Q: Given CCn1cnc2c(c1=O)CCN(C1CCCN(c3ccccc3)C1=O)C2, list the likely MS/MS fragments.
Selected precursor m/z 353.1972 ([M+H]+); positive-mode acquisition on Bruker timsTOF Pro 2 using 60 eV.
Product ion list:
mz height
77.0394 0.231
92.0501 0.208
104.0502 0.315
106.0658 0.256
107.0615 0.344
123.0558 0.180
130.0657 0.224
131.0734 0.214
135.0559 0.257
144.0813 0.207
146.0960 1.000
150.0667 0.395
161.1075 0.305
204.1138 0.213
232.1454 0.213
CCS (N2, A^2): 190.3
